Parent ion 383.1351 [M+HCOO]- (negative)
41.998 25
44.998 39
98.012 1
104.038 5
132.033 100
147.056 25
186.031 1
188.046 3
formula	C18H18N4O3
diagnostic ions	41.998 = cyanate
smiles	COc1ccn2ncc(C(=O)NC(Cc3ccccc3)C(N)=O)c2c1
instrument	Orbitrap ID-X
collision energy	60% (normalized)
